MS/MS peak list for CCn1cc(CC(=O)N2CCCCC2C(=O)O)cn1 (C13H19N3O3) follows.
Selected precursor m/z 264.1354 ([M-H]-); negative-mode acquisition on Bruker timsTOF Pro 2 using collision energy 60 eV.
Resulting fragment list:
78.0218 / 4
82.0659 / 2 [C5H8N-]
92.0231 / 3
106.0172 / 15 [C5H2N2O-]
120.0584 / 4 [C6H6N3-]
128.0718 / 100 [C6H10NO2-]
148.0874 / 6 [C8H10N3-]
CCS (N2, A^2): 163.2
